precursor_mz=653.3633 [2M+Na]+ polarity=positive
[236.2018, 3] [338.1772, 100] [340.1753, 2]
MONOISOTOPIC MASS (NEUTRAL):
315.1868
What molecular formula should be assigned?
C16H29NO3S
Annotated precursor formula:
C32H58N2NaO6S2+
What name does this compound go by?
2-[1-(methanesulfonylmethyl)cyclopropyl]-N-methyl-N-[(4-methylcyclohexyl)methyl]acetamide
What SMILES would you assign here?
CN(CC1CCC(C)CC1)C(=O)CC1(CS(C)(=O)=O)CC1
Which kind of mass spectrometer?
Bruker timsTOF Pro 2
Which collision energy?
20/40/60 eV combined
Collision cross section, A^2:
256.5
